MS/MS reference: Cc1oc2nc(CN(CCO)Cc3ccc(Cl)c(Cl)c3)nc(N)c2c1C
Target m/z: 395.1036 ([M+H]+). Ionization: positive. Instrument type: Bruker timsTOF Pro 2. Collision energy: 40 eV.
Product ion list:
s 30-100%: [158.977 176.083]
m 5-30%: [135.056 149.072 192.077 235.120]
w 0-5%: [164.083 219.124]
CCS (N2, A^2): 187.3
